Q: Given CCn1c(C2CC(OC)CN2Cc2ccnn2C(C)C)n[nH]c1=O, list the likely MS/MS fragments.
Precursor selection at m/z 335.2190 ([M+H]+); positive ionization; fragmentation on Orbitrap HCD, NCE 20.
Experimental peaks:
+++ (> 30 %): m/z 123.092 [C7H11N2+], 222.160 [C12H20N3O+]
++ (5–30 %): m/z 81.045 [C4H5N2+], 151.050 [C7H7N2O2+], 185.165, 335.219 [C16H27N6O2+]
+ (≤ 5 %): m/z 180.113 [C9H14N3O+], 225.135 [C10H17N4O2+]
